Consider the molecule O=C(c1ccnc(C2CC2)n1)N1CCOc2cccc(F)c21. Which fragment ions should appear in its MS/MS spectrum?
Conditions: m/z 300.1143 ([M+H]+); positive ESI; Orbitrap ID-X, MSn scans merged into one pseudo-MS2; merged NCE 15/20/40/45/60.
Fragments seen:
m_z: 41.0385; h: 36; assignment: C3H5+ / m_z: 54.0337; h: 48; assignment: C3H4N+ / m_z: 65.0385; h: 38; assignment: C5H5+ / m_z: 68.0493; h: 23 / m_z: 79.0414; h: 43 / m_z: 92.0493; h: 84 / m_z: 93.0570; h: 20 / m_z: 119.0602; h: 495; assignment: C7H7N2+ / m_z: 120.0679; h: 181; assignment: C7H8N2+ / m_z: 153.0582; h: 24; assignment: C8H8FNO+ / m_z: 280.1084; h: 63; assignment: C16H14N3O2+ / m_z: 300.1144; h: 1000; assignment: C16H15FN3O2+
